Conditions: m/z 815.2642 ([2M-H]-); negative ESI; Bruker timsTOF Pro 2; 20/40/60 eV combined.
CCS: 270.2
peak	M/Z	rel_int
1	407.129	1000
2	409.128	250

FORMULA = C22H21ClN4O2
